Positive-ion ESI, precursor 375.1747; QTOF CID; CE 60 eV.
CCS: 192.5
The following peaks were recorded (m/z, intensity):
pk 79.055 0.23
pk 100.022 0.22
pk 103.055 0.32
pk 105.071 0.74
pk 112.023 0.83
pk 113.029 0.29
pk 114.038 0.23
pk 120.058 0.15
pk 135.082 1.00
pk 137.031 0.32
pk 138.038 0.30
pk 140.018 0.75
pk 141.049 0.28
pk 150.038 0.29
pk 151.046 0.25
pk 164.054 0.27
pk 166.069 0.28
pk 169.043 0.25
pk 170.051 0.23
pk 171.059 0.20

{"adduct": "[M+H]+", "formula": "C20H26N2O3S", "smiles": "COc1ccc(C(C)N(C)C(=O)c2sc(C3CCCOC3)nc2C)cc1"}
